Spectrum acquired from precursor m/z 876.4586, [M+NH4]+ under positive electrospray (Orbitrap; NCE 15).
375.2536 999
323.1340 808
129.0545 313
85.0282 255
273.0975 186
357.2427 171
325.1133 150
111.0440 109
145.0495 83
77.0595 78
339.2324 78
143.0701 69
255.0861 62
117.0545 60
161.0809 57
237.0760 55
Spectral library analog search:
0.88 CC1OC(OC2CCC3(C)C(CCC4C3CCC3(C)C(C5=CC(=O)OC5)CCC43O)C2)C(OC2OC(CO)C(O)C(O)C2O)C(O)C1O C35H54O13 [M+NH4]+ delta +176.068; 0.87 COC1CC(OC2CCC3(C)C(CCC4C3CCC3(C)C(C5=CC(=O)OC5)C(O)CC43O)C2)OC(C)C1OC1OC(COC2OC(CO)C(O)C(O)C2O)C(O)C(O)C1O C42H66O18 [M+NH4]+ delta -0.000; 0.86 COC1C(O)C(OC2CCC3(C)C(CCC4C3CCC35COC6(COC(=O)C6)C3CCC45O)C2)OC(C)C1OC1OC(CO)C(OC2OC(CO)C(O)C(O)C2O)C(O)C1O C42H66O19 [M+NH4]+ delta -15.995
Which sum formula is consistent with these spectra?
C42H66O18
What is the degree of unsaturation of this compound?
10
Assigned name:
Thevetin B
Resolved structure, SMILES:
COC1C(O)C(OC2CCC3(C)C(CCC4C3CCC3(C)C(C5=CC(=O)OC5)CCC43O)C2)OC(C)C1OC1OC(COC2OC(CO)C(O)C(O)C2O)C(O)C(O)C1O
Which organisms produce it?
Thevetia peruviana, Thevetia neriifolia and 3 more
